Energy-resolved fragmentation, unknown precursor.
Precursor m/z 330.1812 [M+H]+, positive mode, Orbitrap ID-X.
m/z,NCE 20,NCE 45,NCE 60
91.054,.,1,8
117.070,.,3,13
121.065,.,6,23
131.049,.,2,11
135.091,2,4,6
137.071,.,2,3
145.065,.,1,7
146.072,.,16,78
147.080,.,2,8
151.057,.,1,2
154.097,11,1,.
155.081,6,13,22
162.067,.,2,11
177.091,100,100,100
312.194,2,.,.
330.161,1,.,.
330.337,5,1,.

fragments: 177.091 C11H13O2+; 162.067 C10H10O2+; 154.097 C7H12N3O+; 131.049 C9H7O+; 121.065 C8H9O+; 117.070 C9H9+
formula: C18H23N3O3
smiles: COc1cc2c(cc1OC)C(NC(=O)c1cc(C(C)C)[nH]n1)CC2
